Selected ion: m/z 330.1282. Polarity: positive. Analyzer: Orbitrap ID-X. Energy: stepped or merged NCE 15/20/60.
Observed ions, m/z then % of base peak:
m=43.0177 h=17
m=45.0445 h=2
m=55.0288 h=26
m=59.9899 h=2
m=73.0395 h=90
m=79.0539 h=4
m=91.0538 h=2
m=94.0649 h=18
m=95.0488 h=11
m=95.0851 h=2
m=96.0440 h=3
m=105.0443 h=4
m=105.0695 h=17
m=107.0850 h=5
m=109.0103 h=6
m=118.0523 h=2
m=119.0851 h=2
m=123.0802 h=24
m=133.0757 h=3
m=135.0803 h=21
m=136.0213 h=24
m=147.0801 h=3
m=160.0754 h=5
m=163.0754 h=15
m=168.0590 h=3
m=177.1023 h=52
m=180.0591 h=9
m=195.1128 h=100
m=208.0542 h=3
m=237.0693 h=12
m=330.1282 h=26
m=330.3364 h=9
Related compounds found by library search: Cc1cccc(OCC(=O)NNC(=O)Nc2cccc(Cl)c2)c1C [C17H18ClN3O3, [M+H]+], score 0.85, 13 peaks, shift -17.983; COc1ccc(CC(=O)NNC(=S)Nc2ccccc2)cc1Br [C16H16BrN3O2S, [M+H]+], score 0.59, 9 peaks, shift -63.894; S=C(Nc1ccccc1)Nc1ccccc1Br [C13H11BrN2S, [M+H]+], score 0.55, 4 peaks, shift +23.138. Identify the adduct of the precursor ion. [M+H]+. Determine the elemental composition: C17H19N3O2S. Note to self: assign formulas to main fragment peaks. 195.1128 C10H15N2O2+; 177.1023 C10H13N2O+; 123.0802 C8H11O+; 73.0395 C2H5N2O+; 55.0288 C2H3N2+. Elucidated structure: Cc1ccc(C)c(OCC(=O)NNC(=S)Nc2ccccc2)c1. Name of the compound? 2-[(2,5-dimethylphenoxy)acetyl]-N-phenylhydrazinecarbothioamide.
